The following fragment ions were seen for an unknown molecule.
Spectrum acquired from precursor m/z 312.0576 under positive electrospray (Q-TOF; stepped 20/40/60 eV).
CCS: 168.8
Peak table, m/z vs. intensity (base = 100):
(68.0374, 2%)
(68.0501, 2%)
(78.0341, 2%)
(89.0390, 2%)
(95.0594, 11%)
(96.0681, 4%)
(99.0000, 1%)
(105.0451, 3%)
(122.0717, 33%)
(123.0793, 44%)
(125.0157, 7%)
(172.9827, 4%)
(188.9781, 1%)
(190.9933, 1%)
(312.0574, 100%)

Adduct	[M+H]+
Formula	C13H14ClN3O2S
Smiles	Cc1cccc(S(=O)(=O)N2CCCc3n[nH]cc32)c1Cl
